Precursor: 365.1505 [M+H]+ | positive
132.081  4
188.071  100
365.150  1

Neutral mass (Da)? 364.1423. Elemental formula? C21H20N2O4. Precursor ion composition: C21H21N2O4+. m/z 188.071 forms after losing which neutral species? C10H11NO2. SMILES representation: O=C1CCCc2cc(C(=O)N3CCc4ccccc4C3C(=O)O)ccc2N1. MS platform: Bruker timsTOF Pro 2. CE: 20 eV. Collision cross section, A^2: 192.2.
